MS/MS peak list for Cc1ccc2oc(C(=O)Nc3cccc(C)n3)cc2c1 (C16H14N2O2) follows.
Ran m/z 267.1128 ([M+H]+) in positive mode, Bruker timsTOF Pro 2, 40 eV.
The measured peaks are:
strong (>30%): 92.049 103.054 159.045
medium (5-30%): 65.039 77.039 135.056 249.102
weak (<5%): 105.071 110.060
Ion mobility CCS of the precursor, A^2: 162.8
